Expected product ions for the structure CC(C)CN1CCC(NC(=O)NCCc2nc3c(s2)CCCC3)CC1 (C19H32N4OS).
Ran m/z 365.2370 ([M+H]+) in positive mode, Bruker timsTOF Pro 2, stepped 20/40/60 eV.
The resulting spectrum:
tall: [183.150 [C10H19N2O+]]
medium: [183.095 [C9H15N2S+] / 209.074 [C10H13N2OS+] / 365.237 [C19H33N4OS+] / 166.069 [C9H12NS+] / 140.144 [C9H18N+] / 154.069 [C8H12NS+] / 84.081 [C5H10N+] / 127.087 [C6H11N2O+] / 153.061 [C8H11NS+]]
short: [138.038 [C7H8NS+] / 157.170 [C9H21N2+]]
Ion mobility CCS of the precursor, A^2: 193.7
